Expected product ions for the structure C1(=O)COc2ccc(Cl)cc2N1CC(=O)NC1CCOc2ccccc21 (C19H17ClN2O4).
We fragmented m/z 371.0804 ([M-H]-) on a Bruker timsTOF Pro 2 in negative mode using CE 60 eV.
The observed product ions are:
93.034 63
116.017 8
118.030 51
120.046 49
126.996 6
142.030 4
146.023 2
150.012 17
151.991 51
154.006 100
168.022 18
178.008 3
179.986 8
182.002 32
